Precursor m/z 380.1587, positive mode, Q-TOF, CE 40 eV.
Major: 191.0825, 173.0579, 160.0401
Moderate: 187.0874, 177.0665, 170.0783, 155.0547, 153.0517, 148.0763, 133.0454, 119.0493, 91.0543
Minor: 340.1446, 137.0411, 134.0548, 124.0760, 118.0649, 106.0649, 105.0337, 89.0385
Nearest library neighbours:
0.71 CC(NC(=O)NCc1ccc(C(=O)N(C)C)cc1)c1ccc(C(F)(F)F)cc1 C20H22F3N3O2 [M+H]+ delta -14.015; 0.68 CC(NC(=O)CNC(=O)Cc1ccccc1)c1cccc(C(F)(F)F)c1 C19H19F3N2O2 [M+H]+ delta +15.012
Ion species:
[M+H]+
Formula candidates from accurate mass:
C14H18FN9O3 (-0.6 ppm), C19H20F3N3O2 (+1.7 ppm), C24H23ClFN (+2.9 ppm); 93 CHNOPSFCl formulas within 10 ppm
Elemental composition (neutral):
C19H20F3N3O2
Diagnostic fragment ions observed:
105.0337 = benzoyl; 91.0543 = benzyl/tropylium
Please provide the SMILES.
CNC(=O)c1cccc(CNC(=O)NC(C)c2ccc(C(F)(F)F)cc2)c1
